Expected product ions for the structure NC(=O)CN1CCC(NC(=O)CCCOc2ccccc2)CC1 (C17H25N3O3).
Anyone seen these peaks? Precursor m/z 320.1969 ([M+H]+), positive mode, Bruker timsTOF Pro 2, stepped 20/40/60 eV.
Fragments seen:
70.066; 106 [C4H8N+] / 84.081; 95 [C5H10N+] / 96.081; 270 [C6H10N+] / 107.050; 76 [C7H7O+] / 141.103; 228 [C7H13N2O+] / 158.129; 132 [C7H16N3O+] / 275.176; 166 [C16H23N2O2+] / 320.198; 1000 [C17H26N3O3+]
